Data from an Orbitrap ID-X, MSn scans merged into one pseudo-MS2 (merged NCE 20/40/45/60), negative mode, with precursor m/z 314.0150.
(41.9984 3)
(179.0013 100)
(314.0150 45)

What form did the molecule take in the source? [M-H]-
Neutral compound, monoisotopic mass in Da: 315.0233
Which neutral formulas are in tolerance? C17H11Cl2NO (+1.6 ppm), C14H10N3O2PS (-2.7 ppm), C15H10ClN3OS (-3.3 ppm), C14H7FN3O3P (+4.4 ppm); 35 CHNOPSFCl formulas within 5 ppm
What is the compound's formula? C15H10ClN3OS
Major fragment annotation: 41.9984 CNO-
What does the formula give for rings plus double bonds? 12
Present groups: amide, benzene ring, aryl chloride
Annotation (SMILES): O=C(Nc1nc(-c2ccccc2)ns1)c1ccccc1Cl
What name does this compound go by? 2-chloro-N-(3-phenyl-1,2,4-thiadiazol-5-yl)benzamide
